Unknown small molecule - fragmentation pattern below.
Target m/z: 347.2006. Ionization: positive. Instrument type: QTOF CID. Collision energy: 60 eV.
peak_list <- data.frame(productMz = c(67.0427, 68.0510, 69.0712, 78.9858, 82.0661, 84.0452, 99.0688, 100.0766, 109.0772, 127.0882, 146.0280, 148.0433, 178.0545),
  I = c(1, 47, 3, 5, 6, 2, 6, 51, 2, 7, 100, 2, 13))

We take [M+H]+, so the intact neutral weighs 347.2006 - 1.0073 = 346.1933 Da.
Elemental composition C16H30N2O4S (+2.0 ppm, RDBE 3), picked from 37 formulas within 10 ppm.
Top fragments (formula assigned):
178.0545 C6H12NO3S+, loss of C10H19NO
146.0280 C5H8NO2S+, loss of C11H23NO2
127.0882 C6H11N2O+, loss of C10H20O3S
100.0766 C5H10NO+, loss of C11H21NO3S
99.0688 C5H9NO+, loss of C11H22NO3S
82.0661 C5H8N+, loss of C11H23NO4S
68.0510 C4H6N+, loss of C12H25NO4S
All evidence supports C16H30N2O4S with the connectivity COC1CC(C(=O)N(C)C(C)C2CCCCC2)N(S(C)(=O)=O)C1.
